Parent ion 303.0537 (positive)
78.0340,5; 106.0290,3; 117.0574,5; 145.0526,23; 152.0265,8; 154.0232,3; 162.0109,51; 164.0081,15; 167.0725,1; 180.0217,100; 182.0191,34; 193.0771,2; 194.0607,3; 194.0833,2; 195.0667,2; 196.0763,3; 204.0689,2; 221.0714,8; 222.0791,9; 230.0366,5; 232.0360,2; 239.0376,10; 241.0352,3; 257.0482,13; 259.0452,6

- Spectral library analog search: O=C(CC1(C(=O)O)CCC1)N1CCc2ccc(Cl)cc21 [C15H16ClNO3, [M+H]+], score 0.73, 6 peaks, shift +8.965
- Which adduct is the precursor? [M+H]+
- Identify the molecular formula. C15H11ClN2O3
- Precursor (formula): C15H12ClN2O3+
- Write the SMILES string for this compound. c1cc(C(=O)N2CCc3ccc(Cl)cc32)cnc1C(=O)O
- Which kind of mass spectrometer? Bruker timsTOF Pro 2
- Which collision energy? 40 eV
- CCS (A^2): 170.3
